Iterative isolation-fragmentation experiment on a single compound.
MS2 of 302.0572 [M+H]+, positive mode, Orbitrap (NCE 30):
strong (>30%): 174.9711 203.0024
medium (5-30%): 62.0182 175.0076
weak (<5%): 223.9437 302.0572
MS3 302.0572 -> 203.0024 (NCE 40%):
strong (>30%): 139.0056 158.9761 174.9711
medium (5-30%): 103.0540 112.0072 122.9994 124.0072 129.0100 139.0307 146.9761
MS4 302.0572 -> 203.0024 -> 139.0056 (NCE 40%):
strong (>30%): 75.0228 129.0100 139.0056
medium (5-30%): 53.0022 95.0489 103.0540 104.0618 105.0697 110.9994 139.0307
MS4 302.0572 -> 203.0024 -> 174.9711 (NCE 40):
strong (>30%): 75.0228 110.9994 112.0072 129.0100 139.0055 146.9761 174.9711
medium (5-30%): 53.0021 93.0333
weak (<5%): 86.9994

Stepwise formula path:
C11H14Cl2N5O+ -(C2H5N5)-> C9H9Cl2O+ -(C2H4)-> C7H5Cl2O+
- What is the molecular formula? C11H13Cl2N5O
- SMILES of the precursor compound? CCOc1c(Cl)cc(Cl)cc1CNc1nnnn1C
